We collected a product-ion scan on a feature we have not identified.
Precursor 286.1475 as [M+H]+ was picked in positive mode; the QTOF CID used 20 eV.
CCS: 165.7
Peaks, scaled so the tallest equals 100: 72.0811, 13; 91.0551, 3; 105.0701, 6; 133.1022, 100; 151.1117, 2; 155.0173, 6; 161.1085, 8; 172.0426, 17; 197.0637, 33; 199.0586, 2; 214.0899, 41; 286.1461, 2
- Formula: C14H23NO3S
- Molecular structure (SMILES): c1(C(C)C)ccc(C)c(S(=O)(=O)NC(CC)CO)c1
